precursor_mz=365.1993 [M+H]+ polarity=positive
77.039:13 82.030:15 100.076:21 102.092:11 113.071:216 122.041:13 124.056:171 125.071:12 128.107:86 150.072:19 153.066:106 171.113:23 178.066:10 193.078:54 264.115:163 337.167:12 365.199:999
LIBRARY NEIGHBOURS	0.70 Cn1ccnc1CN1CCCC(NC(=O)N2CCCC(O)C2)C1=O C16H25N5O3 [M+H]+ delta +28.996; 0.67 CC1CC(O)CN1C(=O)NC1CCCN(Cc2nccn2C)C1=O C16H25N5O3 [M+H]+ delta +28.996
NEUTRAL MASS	364.1911
CANDIDATE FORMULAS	C18H25FN4O3 (+2.6 ppm), C16H22F2N8 (-4.2 ppm), C26H24N2 (-5.3 ppm), C12H26FN8O2P (+5.5 ppm); 47 CHNOPSFCl formulas within 10 ppm
FORMULA	C18H25FN4O3
FRAGMENTS	264.115 C13H15FN3O2+; 193.078 C10H10FN2O+; 153.066 C7H9N2O2+; 128.107 C7H14NO+; 124.056 C7H7FN+; 113.071 C5H9N2O+
RDBE	8
GROUPS	lactam, tertiary amine, urea, benzene ring, aryl fluoride
SMILES	C1(NC(=O)NCCN2CCCOCC2)CCN(c2ccccc2F)C1=O
NAME	3-[1-(2-fluorophenyl)-2-oxopyrrolidin-3-yl]-1-[2-(1,4-oxazepan-4-yl)ethyl]urea
INSTRUMENT	Bruker timsTOF Pro 2
COLLISION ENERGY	20/40/60 eV combined
CCS	176.9
